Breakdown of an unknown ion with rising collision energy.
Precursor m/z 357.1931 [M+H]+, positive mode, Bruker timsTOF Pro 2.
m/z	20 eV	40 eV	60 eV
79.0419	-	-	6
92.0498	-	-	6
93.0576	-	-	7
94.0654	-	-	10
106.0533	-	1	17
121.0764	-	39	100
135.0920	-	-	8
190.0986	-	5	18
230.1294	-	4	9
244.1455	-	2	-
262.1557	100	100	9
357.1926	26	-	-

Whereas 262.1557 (C14H20N3O2+) is the most intense fragment under gentle conditions, 121.0764 (C7H9N2+) prevails under harsh ones.
{"fragments": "262.1557 C14H20N3O2+; 190.0986 C10H12N3O+; 121.0764 C7H9N2+; 106.0533 C6H6N2+; 94.0654 C6H8N+", "formula": "C19H24N4O3", "smiles": "c1(N(C)C)ccnc(C(=O)N2CC(OC)CC2COc2cccnc2)c1"}
